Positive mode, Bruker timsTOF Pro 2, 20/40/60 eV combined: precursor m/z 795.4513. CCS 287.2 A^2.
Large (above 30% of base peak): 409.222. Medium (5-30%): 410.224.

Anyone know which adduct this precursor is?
[2M+Na]+
Give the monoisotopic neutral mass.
386.2318
What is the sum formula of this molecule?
C21H30N4O3
Sum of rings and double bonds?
9
